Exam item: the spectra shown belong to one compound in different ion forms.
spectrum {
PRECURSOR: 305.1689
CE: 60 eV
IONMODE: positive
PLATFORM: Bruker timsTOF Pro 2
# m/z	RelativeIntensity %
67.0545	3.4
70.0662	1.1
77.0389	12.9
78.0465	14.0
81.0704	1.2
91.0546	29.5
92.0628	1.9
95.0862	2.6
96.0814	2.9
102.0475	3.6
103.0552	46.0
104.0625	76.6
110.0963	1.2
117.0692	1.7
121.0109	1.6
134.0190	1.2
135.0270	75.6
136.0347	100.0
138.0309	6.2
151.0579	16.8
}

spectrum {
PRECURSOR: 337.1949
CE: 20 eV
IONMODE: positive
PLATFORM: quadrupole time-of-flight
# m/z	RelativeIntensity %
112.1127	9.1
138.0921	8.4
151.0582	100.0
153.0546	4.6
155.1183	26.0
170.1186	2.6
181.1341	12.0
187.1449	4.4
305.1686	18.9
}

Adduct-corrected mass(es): 336.1878 from 305.1689 as [M+H-CH3OH]+; 336.1876 from 337.1949 as [M+H]+.
formula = C18H28N2O2S
fragments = from the [M+H-CH3OH]+ precursor, 136.0347 C8H8S+, 135.0270 C8H7S+, 104.0625 C8H8+, 103.0552 C8H7+, 91.0546 C7H7+
smiles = COC1(C)CCCN(C(=O)NC(C)c2ccc(SC)cc2)CC1
